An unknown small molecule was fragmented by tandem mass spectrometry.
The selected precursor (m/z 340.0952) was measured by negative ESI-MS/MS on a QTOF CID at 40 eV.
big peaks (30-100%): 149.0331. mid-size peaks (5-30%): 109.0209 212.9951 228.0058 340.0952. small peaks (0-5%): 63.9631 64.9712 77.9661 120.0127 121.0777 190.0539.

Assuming [M-H]-, what neutral mass results? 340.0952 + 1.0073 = 341.1025 Da.
formula_candidates=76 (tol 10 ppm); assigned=C12H18F3N3O3S; error=+1.1 ppm; rdbe=4
Main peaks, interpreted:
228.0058 C5H5F3N3O2S-, loss of C7H12O
212.9951 C5H4F3N2O2S-, loss of C7H13NO
149.0331 C5H4F3N2-, loss of C7H13NO3S
120.0127 C3H6NO2S-, loss of C9H11F3N2O
109.0209 C5H2FN2-, loss of C7H15F2NO3S
77.9661 NO2S-, loss of C12H17F3N2O
64.9712 HO2S-, loss of C12H16F3N3O
63.9631 O2S-, loss of C12H17F3N3O
Interpreted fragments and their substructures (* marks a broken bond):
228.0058 *NS(=O)(=O)c1cn(C)nc1C(F)(F)F
212.9951 *S(=O)(=O)c1cn(C)nc1C(F)(F)F
149.0331 *c1cn(C)nc1C(F)(F)F
77.9661 *NS(*)(=O)=O
So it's Cn1cc(S(=O)(=O)NCC2CCC(C)(C)O2)c(C(F)(F)F)n1, which fits C12H18F3N3O3S.
